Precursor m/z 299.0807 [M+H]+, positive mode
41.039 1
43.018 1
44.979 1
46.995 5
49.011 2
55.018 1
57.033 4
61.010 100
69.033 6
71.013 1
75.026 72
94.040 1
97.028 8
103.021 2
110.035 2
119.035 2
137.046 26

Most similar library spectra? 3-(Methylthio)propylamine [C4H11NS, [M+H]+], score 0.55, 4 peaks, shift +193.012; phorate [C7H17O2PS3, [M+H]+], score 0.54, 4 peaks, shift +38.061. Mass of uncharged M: 298.0736. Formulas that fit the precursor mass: C11H14N4O4S (-0.5 ppm), C9H8F2N8O2 (-1.4 ppm), C12H15F4O2P (-3.9 ppm), C12H15FN4S2 (+4.0 ppm); 26 CHNOPSFCl formulas within 5 ppm. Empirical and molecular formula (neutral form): C11H14N4O4S. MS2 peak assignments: 137.046 C5H5N4O+; 75.026 C3H7S+; 61.010 C2H5S+. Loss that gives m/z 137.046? C6H10O3S. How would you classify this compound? Nucleosides, nucleotides, and analogues > 5-deoxyribonucleosides > 5-deoxy-5-thionucleosides. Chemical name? 5'-Methylthioinosine. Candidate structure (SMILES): O=c1nc[nH]c2c1ncn2C1OC(CSC)C(O)C1O. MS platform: Orbitrap ID-X. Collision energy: NCE 60.
